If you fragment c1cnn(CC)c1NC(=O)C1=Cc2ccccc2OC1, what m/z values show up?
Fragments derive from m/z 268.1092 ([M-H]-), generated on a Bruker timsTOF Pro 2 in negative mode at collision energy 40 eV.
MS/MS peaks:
abundant, over 30%: 131.051. less abundant, 5 to 30%: 130.043; 117.035; 103.055; 93.035.
Collision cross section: 164.2
